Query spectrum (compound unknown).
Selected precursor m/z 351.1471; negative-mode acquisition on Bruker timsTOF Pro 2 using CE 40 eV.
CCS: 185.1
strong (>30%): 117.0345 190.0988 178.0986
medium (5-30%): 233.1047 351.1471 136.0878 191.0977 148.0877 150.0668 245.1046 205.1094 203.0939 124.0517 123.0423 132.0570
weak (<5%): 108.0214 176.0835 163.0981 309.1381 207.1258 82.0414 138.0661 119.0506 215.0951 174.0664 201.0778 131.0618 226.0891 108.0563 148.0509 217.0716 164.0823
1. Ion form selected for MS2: [M-H]-
2. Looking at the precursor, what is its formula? C19H19N4O3-
3. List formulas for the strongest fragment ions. 233.1047 C11H13N4O2-; 205.1094 C10H13N4O-; 190.0988 C10H12N3O-; 178.0986 C9H12N3O-; 150.0668 C7H8N3O-; 148.0877 C8H10N3-; 136.0878 C7H10N3-; 117.0345 C8H5O-
4. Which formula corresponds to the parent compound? C19H20N4O3
5. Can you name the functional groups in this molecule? amide, benzene ring, piperidine, furan, pyrazole
6. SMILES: CC(=O)Nc1c[nH]nc1C1CCCN(C(=O)c2cc3ccccc3o2)C1
